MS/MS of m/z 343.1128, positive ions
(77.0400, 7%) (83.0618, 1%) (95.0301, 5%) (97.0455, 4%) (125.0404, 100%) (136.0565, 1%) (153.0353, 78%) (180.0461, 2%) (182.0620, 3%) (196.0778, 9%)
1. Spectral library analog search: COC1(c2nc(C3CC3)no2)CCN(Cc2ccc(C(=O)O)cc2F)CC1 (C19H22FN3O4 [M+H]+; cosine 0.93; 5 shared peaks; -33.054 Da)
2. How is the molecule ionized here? [M+H]+
3. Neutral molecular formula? C15H19FN2O4S
4. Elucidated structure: O=C(O)c1ccc(CN2CCN(S(=O)(=O)C3CC3)CC2)c(F)c1
5. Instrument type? Bruker timsTOF Pro 2
6. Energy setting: 60 eV
7. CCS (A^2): 178.9
